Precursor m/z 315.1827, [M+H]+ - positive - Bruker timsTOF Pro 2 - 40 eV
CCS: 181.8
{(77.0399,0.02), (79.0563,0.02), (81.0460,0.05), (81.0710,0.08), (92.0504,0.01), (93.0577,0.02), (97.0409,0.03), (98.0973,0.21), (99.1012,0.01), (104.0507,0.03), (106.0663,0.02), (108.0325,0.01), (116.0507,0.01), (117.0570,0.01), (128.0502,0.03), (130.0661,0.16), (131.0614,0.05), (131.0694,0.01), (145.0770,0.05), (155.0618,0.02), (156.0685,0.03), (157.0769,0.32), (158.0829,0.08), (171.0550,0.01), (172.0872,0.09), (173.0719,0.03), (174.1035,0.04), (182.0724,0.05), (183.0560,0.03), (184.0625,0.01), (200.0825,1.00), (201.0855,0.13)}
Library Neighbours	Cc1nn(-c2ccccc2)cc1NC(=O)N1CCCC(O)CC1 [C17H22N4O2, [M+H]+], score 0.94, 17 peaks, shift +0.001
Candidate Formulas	C12H25F3N4S (+0.7 ppm), C10H22N10S (+1.5 ppm), C17H22N4O2 (+3.7 ppm), C14H28F2O3S (+8.6 ppm); 26 CHNOPSFCl formulas within 10 ppm
Formula	C17H22N4O2
Fragments	200.0825 C11H10N3O+, 182.0724 C11H8N3+, 172.0872 C10H10N3+, 157.0769 C10H9N2+, 145.0770 C9H9N2+, 98.0973 C6H12N+, 81.0710 C6H9+, 81.0460 C4H5N2+
Smiles	C1CCCC(O)C1NC(=O)Nc1cn(-c2ccccc2)nc1C
